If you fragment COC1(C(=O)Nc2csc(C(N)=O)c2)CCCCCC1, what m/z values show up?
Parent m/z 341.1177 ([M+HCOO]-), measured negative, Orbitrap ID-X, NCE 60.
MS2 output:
  [41.9984 100] "CNO-"
  [44.9980 86]
  [56.9803 26]
  [141.0132 56] "C5H5N2OS-"
  [186.0930 16]
  [192.0859 26] "C11H14NS-"
  [220.0810 46] "C12H14NOS-"
  [263.0870 35] "C13H15N2O2S-"
